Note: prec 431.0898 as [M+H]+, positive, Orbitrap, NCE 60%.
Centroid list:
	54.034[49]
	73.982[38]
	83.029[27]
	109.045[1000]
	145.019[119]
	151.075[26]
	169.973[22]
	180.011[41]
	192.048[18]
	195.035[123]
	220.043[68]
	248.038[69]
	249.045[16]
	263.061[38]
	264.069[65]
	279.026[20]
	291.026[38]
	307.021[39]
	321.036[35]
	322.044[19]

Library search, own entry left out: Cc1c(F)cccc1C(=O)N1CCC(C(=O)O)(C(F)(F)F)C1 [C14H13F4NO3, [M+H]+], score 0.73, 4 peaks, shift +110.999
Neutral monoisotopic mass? 430.0821
Candidate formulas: C18H16Cl2N8O (+0.3 ppm), C11H15ClF4N10S (-0.3 ppm), C21H19FN2O3S2 (+1.0 ppm); 160 CHNOPSFCl formulas within 5 ppm
Write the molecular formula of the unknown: C21H19FN2O3S2
Precursor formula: C21H20FN2O3S2+
The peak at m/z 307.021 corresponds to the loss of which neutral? C8H9F
Detected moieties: methoxy, thioether, benzene ring, pyrimidine, aryl fluoride
Can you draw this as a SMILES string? S(Cc1ccccc1F)c1nc2c(c(=O)n1-c1ccc(OC)c(OC)c1)SCC2
